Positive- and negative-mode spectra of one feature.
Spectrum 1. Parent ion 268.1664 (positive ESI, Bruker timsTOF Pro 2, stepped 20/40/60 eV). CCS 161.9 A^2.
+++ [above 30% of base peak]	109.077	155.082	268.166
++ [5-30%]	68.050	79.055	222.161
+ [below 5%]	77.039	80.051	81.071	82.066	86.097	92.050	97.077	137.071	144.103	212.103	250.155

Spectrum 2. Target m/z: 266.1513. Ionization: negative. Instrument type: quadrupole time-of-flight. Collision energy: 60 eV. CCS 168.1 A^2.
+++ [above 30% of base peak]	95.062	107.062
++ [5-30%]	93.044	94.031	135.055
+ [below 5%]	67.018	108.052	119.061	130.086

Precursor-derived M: 267.1591 from 268.1664 as [M+H]+; 267.1586 from 266.1513 as [M-H]-.
1. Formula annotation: C13H21N3O3
2. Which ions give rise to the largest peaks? from the [M+H]+ precursor, 222.161 C12H20N3O+; 109.077 C6H9N2+; 86.097 C5H12N+; 82.066 C5H8N+; 68.050 C4H6N+
3. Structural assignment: Cc1cc(C)n(CC(=O)N(CC(=O)O)CC(C)C)n1
